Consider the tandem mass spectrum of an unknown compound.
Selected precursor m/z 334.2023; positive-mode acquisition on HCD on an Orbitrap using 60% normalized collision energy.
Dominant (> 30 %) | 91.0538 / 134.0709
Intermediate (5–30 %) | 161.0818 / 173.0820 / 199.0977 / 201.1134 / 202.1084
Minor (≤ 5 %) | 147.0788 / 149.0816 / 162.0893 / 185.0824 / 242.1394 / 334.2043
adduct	[M+H]+
neutral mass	333.1953
diagnostic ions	91.0538 = benzyl/tropylium
formula	C20H23N5
smiles	Cc1cc2ncnc(N3CC4CN(Cc5ccccc5)CC4C3)c2[nH]1
